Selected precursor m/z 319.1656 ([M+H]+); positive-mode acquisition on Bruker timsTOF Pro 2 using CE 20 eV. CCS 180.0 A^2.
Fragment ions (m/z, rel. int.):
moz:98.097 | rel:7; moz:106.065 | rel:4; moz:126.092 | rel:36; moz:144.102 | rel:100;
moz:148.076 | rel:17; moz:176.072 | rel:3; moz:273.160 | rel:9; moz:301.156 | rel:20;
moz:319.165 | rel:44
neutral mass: 318.1580
formula: C17H22N2O4
rdbe: 8
groups: carboxylic acid; amide; benzene ring; piperidine
smiles: CC(=O)Nc1ccc(CC(=O)N2CC(C(=O)O)CCC2C)cc1
